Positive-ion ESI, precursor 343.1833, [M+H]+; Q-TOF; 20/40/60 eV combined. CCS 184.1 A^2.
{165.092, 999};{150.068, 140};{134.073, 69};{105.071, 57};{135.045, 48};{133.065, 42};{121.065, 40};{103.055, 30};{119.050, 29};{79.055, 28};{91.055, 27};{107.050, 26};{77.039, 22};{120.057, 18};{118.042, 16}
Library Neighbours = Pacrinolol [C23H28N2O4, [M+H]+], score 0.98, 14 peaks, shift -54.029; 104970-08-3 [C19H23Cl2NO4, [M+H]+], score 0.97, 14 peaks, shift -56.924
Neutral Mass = 342.1755
Formula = C17H24F2N2O3
Precursor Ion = C17H25F2N2O3+
Fragments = 134.073 C9H10O+, 133.065 C9H9O+, 121.065 C8H9O+
Smiles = COc1ccc(C(C)NC(=O)NC2CCC(F)(F)CC2)cc1OC
